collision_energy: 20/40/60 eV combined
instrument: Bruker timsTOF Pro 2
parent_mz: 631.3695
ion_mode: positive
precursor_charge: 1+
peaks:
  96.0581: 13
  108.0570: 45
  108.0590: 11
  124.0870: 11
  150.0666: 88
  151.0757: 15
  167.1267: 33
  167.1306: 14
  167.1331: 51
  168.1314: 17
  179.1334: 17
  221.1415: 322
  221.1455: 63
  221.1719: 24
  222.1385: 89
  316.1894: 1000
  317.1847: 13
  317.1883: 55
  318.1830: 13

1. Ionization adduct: [2M+H]+
2. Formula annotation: C15H21N7O
3. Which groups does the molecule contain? amide, pyrimidine
4. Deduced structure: CC(C)c1nnc2n1CCN(C(=O)CCNc1ncccn1)C2
5. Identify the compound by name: 1-[3-(propan-2-yl)-5H,6H,7H,8H-[1,2,4]triazolo[4,3-a]pyrazin-7-yl]-3-[(pyrimidin-2-yl)amino]propan-1-one
